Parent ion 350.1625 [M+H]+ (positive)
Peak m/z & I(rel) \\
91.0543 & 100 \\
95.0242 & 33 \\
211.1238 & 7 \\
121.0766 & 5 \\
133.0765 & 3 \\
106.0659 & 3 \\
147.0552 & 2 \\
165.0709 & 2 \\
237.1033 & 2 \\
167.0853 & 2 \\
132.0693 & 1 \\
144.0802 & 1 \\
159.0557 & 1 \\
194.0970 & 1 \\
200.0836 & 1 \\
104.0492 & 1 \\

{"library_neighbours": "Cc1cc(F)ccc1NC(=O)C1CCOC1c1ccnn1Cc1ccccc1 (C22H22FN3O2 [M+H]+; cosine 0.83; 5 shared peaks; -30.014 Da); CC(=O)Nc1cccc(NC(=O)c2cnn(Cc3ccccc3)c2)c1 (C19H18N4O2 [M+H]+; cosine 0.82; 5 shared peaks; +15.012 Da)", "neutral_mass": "349.1539", "formula": "C19H19N5O2", "diagnostic_ions": "91.0543 = benzyl/tropylium", "smiles": "N(CC(N)=O)(Cc1ccccc1)c1cccc(NC(=O)c2cc[nH]n2)c1", "instrument": "Bruker timsTOF Pro 2", "collision_energy": "60 eV"}
